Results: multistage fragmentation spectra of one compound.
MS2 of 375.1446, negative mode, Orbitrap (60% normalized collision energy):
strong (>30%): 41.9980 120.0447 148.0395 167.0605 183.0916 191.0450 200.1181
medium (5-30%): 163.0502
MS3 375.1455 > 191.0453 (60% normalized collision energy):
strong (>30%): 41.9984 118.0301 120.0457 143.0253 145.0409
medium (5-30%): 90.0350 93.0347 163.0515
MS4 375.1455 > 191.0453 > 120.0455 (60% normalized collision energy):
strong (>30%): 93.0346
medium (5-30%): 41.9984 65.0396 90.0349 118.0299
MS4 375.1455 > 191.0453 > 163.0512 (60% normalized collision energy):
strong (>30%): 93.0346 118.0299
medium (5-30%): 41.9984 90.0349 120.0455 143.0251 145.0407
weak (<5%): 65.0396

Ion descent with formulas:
C21H19N4O3- -(C12H12N2)-> C9H7N2O3- -(C2HNO2)-> C7H6NO-
C21H19N4O3- -(C12H12N2)-> C9H7N2O3- -(CO)-> C8H7N2O2-
Question: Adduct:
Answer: [M-H]-
Question: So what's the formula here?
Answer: C21H20N4O3
Question: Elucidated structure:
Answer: O=C1COc2ccc(C(=O)N3CCCCC3c3nc4ccccc4[nH]3)cc2N1
